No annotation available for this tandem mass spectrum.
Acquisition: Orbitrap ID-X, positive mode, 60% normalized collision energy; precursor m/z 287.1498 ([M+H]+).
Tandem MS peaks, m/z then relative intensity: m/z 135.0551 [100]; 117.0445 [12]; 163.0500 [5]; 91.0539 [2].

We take [M+H]+, so the intact neutral weighs 287.1498 - 1.0073 = 286.1425 Da.
Of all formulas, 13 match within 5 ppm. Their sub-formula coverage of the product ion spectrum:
C10H19ClN8 +1.4 ppm, 86%
C15H18N4O2 -1.6 ppm, 100%
C8H15FN10O +3.8 ppm, 96%
Looks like C15H18N4O2 is the answer: fragments fit, -1.6 ppm, RDBE 9.
Going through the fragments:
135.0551 C7H7N2O+, loss of C8H12N2O
117.0445 C7H5N2+, loss of C8H14N2O2
With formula C15H18N4O2, the structure that explains the spectrum is CN1CCOC2CN(C(=O)c3ccc4cc[nH]c4n3)CC21.
